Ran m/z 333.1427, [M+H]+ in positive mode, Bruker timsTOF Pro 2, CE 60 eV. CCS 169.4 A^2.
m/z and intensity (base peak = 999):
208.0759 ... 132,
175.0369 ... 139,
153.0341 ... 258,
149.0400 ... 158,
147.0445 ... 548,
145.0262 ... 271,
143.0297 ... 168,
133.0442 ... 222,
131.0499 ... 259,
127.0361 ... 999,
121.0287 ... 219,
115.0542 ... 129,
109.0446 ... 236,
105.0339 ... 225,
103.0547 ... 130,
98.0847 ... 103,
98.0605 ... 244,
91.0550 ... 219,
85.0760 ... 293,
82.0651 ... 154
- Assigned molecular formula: C15H19F3N2O3
- Which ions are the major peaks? 147.0445 C9H7O2+; 145.0262 C7H4F3+; 85.0760 C4H9N2+
- Which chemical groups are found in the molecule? lactam, alcohol, tertiary amine, benzene ring, trifluoromethyl
- Proposed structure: O=C1CCN(CC(O)COc2ccccc2C(F)(F)F)CCN1
